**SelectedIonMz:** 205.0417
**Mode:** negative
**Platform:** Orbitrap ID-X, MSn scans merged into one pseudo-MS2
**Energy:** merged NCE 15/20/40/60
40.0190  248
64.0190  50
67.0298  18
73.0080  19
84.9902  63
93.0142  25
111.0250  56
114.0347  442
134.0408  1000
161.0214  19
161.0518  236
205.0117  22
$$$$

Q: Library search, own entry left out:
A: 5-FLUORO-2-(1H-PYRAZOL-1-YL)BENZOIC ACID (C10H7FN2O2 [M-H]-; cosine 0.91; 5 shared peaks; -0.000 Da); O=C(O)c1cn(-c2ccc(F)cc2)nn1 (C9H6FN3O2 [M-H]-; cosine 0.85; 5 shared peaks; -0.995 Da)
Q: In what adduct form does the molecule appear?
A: [M-H]-
Q: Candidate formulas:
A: C10H7FN2O2 (-0.9 ppm), C7H11ClF4 (+2.1 ppm), C11H11O2P (-3.3 ppm), C12H11ClO (-4.2 ppm), C13H6N2O (+4.7 ppm); 6 CHNOPSFCl formulas within 5 ppm
Q: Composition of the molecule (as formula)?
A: C10H7FN2O2
Q: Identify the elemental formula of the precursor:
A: C10H6FN2O2-
Q: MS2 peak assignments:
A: 161.0518 C9H6FN2-, 111.0250 C6H4FO-
Q: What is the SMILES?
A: O=C(O)c1c(F)cccc1-n1cccn1
